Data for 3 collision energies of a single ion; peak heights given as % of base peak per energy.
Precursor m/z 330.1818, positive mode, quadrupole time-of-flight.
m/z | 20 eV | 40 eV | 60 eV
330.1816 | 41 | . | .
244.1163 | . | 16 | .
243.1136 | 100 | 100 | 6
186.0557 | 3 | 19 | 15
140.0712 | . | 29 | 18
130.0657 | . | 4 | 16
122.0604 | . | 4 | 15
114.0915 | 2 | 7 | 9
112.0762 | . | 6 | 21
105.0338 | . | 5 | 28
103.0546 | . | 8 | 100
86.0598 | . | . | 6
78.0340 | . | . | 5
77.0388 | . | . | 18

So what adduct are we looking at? [M+H]+
Interpreted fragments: 243.1136 C14H15N2O2+; 186.0557 C11H8NO2+; 140.0712 C7H10NO2+; 130.0657 C9H8N+; 122.0604 C7H8NO+; 112.0762 C6H10NO+; 77.0388 C6H5+
Deduce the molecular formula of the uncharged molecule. C18H23N3O3
Deduced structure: CN(CCN1CCOCC1)C(=O)Cc1coc(-c2ccccc2)n1
